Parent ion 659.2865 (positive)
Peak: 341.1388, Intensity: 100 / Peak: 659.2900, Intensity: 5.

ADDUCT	[2M+Na]+
NEUTRAL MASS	318.1492
FORMULA	C16H19FN4O2
PRECURSOR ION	C32H38F2N8NaO4+
INSTRUMENT	Bruker timsTOF Pro 2
COLLISION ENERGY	20 eV
CCS	272.9
